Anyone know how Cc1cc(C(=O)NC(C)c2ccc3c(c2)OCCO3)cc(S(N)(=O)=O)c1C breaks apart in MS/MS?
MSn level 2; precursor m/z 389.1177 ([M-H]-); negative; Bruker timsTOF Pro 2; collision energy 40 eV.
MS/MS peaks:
M/Z, rel. int. %, annotation
61.971, 6, NOS-
63.964, 3, O2S-
79.981, 100, H2NO2S-
109.031, 4, C6H5O2-
133.030, 4, C8H5O2-
134.023, 6, 
135.045, 15, C8H7O2-
135.049, 2, 
150.055, 16, C8H8NO2-
150.060, 3, 
161.060, 13, C10H9O2-
163.087, 5, 
184.044, 19, C8H10NO2S-
227.050, 28, C9H11N2O3S-
389.120, 71, C19H21N2O5S-
CCS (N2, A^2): 204.9
